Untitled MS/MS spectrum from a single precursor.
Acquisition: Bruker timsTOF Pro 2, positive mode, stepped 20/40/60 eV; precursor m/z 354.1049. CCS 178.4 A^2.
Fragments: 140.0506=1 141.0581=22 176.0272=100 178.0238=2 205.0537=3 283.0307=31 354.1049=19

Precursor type [M+H]+; M(neutral) = 354.1049 - 1.0073 = 353.0976 Da.
Formula: C16H20ClN3O2S, +3.3 ppm, RDBE 8 (one of 96 candidates at 10 ppm).
Product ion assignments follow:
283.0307 C12H12ClN2O2S+, loss of pyrrolidine (C4H9N)
205.0537 C11H10ClN2+, loss of C5H11NO2S
141.0581 C10H7N+, loss of C6H14ClN2O2S
Each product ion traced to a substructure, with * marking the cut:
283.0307 *S(=O)(=O)CCNCc1ccc(Cl)c2cccnc12
205.0537 *CNCc1ccc(Cl)c2cccnc12
141.0581 *Cc1ccc(*)c2cccnc12
Result: [(5-chloroquinolin-8-yl)methyl][2-(pyrrolidine-1-sulfonyl)ethyl]amine | C16H20ClN3O2S | Clc1ccc(CNCCS(=O)(=O)N2CCCC2)c2ncccc12
Heads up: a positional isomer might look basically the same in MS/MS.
